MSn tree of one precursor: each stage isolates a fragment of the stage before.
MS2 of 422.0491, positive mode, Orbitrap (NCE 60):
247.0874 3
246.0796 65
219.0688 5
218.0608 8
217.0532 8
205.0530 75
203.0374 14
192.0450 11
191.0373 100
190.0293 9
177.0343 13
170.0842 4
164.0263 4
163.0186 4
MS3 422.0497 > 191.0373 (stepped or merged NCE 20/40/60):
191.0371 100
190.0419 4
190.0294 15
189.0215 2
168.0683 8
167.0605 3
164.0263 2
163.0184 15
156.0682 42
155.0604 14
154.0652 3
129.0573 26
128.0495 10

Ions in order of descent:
C19H18Cl2N3O2S+ -(C9H10ClNO2S)-> C10H8ClN2+
Q: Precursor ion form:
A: [M+H]+
Q: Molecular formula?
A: C19H17Cl2N3O2S
Q: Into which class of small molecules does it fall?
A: Organoheterocyclic compounds > Diazinanes > Piperazines
Q: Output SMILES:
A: O=S(=O)(c1ccc(Cl)cc1)N1CCN(c2ccnc3cc(Cl)ccc23)CC1
